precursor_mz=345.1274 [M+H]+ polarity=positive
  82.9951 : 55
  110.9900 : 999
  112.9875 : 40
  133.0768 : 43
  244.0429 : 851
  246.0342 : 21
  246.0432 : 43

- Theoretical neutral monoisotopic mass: 344.1195
- Give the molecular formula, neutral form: C18H20N2O3S
- What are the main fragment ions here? 244.0429 C13H10NO2S+; 110.9900 C5H3OS+; 82.9951 C4H3S+
- SMILES: c1ccsc1C(=O)N(C)c1ccccc1C(=O)NC1CCOCC1
- Which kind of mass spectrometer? Bruker timsTOF Pro 2
- Energy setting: 20/40/60 eV combined
- Collision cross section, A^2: 181.9
